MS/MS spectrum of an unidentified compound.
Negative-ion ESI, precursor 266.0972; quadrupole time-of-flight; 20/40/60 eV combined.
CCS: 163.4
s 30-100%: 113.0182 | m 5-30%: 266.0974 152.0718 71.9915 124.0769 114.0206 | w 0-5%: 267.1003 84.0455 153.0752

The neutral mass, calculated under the [M-H]- assumption, is 266.0972 + 1.0073 = 267.1045 Da.
Candidates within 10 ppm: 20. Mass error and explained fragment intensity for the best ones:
C12H17N3O2S +1.2 ppm, 93%
C9H18FN3O3S -3.0 ppm, 93%
C7H18ClN7S +4.4 ppm, 86%
Rather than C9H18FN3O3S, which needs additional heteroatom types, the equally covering C12H17N3O2S is selected (+1.2 ppm, RDBE 6).
MS2 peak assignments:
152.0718 C8H10NO2-, loss of C4H6N2S
124.0769 C7H10NO-, loss of C5H6N2OS
113.0182 C4H5N2S-, loss of C8H11NO2
Substructure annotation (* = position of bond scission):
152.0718 *C(=O)CCCNC(=O)C1CC1
124.0769 *CCCNC(=O)C1CC1
113.0182 *Nc1cc(C)ns1
The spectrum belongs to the C12H17N3O2S compound Cc1cc(NC(=O)CCCNC(=O)C2CC2)sn1.
